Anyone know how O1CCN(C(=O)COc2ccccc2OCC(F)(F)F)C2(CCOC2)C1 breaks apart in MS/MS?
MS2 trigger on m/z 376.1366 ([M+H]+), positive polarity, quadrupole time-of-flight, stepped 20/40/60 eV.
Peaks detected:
tall (above 30% of base peak):
376.138 [C17H21F3NO5+]
medium (5-30%):
185.106 [C9H15NO3+] 154.087 140.072 113.084 [C6H11NO+] 112.077 [C6H10NO+] 99.069 [C5H9NO+] 141.079 [C7H11NO2+]
short (below 5%):
128.072 [C6H10NO2+] 276.085 [C12H13F3NO3+] 110.061 98.061 [C5H8NO+]
